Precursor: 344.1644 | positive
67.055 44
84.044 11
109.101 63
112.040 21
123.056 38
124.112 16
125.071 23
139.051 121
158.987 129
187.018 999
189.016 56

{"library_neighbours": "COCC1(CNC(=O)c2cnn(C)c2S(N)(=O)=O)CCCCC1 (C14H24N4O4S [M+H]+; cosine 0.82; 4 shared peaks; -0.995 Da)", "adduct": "[M+H]+", "formula": "C15H25N3O4S", "fragments": "158.987 C4H3N2O3S+; 123.056 C6H7N2O+; 109.101 C8H13+; 67.055 C5H7+", "groups": "methoxy; sulfonamide; pyrazole", "smiles": "COC1CCC(C)(CNS(=O)(=O)c2cnn3c2OCCC3)CC1", "instrument": "Bruker timsTOF Pro 2", "collision_energy": "40 eV", "ccs": "176.6"}
